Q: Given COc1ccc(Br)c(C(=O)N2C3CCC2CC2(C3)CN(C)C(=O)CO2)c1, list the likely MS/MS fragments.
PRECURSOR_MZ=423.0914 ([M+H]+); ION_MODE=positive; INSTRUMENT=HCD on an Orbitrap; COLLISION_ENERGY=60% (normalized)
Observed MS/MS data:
<peaks>
212.9542	1000
105.0693	192
124.0513	96
136.1116	84
126.0545	48
79.0537	34
44.0492	27
78.0459	26
</peaks>
